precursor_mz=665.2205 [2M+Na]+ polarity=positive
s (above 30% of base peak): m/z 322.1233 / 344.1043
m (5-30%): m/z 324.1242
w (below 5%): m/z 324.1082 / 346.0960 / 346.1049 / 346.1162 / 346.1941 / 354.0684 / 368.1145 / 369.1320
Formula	C15H19N3O3S
Instrument	Bruker timsTOF Pro 2
Collision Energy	20 eV
Ccs	252.5
